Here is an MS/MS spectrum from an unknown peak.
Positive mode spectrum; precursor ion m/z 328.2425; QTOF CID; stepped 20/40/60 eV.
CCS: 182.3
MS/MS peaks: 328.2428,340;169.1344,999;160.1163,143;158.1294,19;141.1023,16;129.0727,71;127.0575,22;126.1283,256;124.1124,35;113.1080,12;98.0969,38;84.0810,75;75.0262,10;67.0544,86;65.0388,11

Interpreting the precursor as [M+H]+ gives M = 328.2425 - 1.0073, i.e. 327.2352 Da.
Within 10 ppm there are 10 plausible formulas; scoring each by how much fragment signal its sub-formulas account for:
C17H33N3OS +2.4 ppm, 96%
C10H30FN9S +7.1 ppm, 32%
C17H30FN3O2 +9.2 ppm, 86%
C14H29N7O2 -9.3 ppm, 86%
The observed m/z 160.1163 matches C8H18NS+, which is contained in C17H33N3OS and absent from C14H29N7O2.
Scoring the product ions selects C17H33N3OS (mass error +2.4 ppm, RDBE 3).
What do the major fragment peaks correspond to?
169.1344 C9H17N2O+, loss of C8H17NS
160.1163 C8H18NS+, loss of C9H16N2O
129.0727 C7H13S+, loss of C10H21N3O
126.1283 C8H16N+, loss of C9H18N2OS
124.1124 C8H14N+, loss of C9H20N2OS
98.0969 C6H12N+, loss of C11H22N2OS
84.0810 C5H10N+, loss of C12H24N2OS; tetrahydropyridinium (piperidine type)
67.0544 C5H7+, loss of C12H27N3OS
Proposed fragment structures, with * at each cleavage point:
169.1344 *C(=O)NC1CCN(CCC)CC1
160.1163 *N(C)C1CCC(SCC)C1
129.0727 *C1CCC(SCC)C1
126.1283 *C1CCN(CCC)CC1
Assigned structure CCCN1CCC(NC(=O)N(C)C2CCC(SCC)C2)CC1; molecular formula C17H33N3OS.
